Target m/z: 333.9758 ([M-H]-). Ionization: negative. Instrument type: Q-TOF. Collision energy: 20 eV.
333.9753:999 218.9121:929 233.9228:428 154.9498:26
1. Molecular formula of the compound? C11H14BrNO4S
2. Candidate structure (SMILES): CC(C)C(NS(=O)(=O)c1ccc(Br)cc1)C(=O)O
